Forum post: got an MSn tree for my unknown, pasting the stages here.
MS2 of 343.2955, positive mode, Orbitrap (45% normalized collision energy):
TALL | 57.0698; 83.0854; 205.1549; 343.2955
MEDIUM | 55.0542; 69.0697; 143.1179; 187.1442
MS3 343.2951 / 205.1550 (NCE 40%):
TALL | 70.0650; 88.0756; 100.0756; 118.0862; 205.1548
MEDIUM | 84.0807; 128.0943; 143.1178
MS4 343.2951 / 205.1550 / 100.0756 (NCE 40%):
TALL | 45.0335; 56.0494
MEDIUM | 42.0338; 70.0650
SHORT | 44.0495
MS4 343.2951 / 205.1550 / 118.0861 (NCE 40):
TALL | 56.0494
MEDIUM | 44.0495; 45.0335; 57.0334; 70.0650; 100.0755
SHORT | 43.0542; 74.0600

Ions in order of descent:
C19H39N2O3+, minus C10H18 gives C9H21N2O3+, minus C4H11NO2 gives C5H10NO+
C19H39N2O3+, minus C10H18 gives C9H21N2O3+, minus C4H9NO gives C5H12NO2+
Anyone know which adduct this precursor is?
[M+H]+
Which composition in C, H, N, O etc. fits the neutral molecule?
C19H38N2O3
Top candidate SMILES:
OCCN1CCN(CC(O)COC2CCC(C(C)(C)C)CC2)CC1
